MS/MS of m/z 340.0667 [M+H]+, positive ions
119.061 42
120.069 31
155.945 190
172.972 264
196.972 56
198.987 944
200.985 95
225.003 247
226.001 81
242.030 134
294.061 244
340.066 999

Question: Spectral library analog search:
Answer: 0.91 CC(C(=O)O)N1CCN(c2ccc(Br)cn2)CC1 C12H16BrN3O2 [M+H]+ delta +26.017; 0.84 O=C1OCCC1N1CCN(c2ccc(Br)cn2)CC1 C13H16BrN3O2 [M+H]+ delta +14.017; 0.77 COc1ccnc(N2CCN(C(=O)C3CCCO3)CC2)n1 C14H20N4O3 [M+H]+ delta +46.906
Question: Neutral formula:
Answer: C14H18BrN3O2
Question: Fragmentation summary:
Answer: 294.061 C13H17BrN3+; 242.030 C9H13BrN3+; 226.001 C8H9BrN3+; 225.003 C9H10BrN2+; 198.987 C7H8BrN2+; 196.972 C7H6BrN2+; 172.972 C5H6BrN2+; 155.945 C5H3BrN+
Question: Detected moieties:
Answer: carboxylic acid; tertiary amine; pyridine; piperazine; aryl bromide
Question: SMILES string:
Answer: O=C(O)C(C1CC1)N1CCN(c2ccc(Br)cn2)CC1
Question: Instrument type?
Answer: Bruker timsTOF Pro 2
Question: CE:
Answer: stepped 20/40/60 eV
Question: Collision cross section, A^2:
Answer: 170.2
